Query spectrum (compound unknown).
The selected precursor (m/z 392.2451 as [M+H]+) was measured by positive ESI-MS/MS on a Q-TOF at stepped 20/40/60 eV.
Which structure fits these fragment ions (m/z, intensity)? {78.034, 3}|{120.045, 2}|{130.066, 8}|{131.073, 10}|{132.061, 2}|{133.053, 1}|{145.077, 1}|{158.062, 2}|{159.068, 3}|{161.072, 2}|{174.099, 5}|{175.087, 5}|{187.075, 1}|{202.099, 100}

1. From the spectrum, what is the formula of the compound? C23H29N5O
2. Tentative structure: Cc1cccc(N2CCN(Cc3c(C)nn(C)c3Oc3cccnc3)CC2)c1C
